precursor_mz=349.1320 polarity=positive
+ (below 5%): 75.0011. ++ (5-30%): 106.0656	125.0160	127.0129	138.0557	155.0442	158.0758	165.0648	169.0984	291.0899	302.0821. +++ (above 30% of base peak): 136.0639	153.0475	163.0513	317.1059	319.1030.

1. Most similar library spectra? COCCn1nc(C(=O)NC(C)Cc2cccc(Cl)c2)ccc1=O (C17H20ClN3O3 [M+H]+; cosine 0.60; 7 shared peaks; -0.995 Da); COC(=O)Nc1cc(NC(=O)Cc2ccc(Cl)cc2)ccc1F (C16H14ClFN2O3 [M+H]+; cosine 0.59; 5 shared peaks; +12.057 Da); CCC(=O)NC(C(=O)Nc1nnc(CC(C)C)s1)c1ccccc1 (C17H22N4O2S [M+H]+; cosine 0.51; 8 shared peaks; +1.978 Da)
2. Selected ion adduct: [M+H]+
3. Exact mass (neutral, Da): 348.1241
4. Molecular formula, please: C18H21ClN2O3
5. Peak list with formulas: 317.1059 C17H18ClN2O2+, 153.0475 C9H10Cl+, 136.0639 C7H8N2O+
6. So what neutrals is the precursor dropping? CH4O (methanol) to 317.1059
7. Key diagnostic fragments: 125.0160 = chlorobenzyl
8. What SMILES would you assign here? COCCn1cc(NC(=O)C(C)(C)c2cccc(Cl)c2)ccc1=O
9. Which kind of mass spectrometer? Bruker timsTOF Pro 2
10. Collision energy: 40 eV
11. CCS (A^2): 188.9
